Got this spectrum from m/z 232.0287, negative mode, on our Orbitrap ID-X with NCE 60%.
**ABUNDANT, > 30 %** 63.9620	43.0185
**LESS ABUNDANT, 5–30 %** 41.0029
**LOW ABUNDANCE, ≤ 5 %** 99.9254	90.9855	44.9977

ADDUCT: [M-H]-
FORMULA: C8H11NO5S
CLASS: Amino acids, peptides, and analogues
GROUPS: carboxylic acid, lactam, sulfone
SMILES: CC1(C)C(C(=O)O)N2C(=O)CC2S1(=O)=O
NAME: Sulbactam
